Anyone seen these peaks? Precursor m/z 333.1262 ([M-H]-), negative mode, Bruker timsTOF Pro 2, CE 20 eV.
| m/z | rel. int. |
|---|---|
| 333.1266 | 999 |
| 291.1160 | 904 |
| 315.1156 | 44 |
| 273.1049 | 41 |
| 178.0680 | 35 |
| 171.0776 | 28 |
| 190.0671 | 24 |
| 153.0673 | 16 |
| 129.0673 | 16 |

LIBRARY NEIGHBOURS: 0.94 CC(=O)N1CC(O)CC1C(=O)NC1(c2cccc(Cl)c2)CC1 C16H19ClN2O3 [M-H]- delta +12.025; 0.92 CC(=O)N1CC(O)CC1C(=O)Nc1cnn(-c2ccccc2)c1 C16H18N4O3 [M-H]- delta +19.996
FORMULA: C17H19FN2O4
PRECURSOR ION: C17H18FN2O4-
NEUTRAL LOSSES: H2O (water) to 315.1156, C2H2O (ketene) to 291.1160
SMILES: Fc1ccc2oc(CNC(=O)C3CC(O)CN3C(C)=O)c(C)c2c1
